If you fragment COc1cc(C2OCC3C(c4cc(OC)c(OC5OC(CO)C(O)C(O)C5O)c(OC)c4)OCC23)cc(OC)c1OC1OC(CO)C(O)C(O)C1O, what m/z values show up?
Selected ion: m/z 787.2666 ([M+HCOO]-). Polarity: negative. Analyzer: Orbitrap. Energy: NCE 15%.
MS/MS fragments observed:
tall [>30%]: [579.208 417.155]
short [<5%]: [161.045]
